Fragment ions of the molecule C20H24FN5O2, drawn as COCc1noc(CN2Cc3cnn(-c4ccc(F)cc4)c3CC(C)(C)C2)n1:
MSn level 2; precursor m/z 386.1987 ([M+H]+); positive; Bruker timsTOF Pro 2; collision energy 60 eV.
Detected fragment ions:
strong (>30%): 162.0716 229.1136 [C14H14FN2+] 213.0829 [C13H10FN2+] 174.0630 189.0832 [C11H10FN2+] 214.0900 [C13H11FN2+] 201.0823 [C12H10FN2+] 199.0674 [C12H8FN2+] 172.0561 [C11H7FN+] 148.0561 200.0769 [C12H9FN2+] 202.1002
CCS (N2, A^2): 194.6
